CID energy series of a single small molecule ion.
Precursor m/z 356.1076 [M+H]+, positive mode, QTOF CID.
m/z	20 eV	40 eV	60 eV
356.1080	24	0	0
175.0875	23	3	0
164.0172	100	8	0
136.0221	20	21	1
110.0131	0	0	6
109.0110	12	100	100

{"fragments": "175.0875 C10H11N2O+, 164.0172 C8H6NOS+, 136.0221 C7H6NS+", "formula": "C18H17N3O3S", "smiles": "c1ccsc1-c1nc(COC(=O)c2cccnc2N2CCCC2)co1"}
